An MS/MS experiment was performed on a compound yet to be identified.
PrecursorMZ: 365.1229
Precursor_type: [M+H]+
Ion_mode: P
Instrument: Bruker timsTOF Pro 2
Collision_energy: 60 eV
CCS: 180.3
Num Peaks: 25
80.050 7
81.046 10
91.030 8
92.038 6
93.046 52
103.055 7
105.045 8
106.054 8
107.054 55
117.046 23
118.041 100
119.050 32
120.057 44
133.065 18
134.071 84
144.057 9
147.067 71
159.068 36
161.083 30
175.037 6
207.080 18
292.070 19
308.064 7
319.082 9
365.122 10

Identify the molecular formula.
C17H15F3N4O2
Enter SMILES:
FC(F)(F)Oc1cccc(C2CN(c3ncnc4[nH]ccc34)CCO2)c1
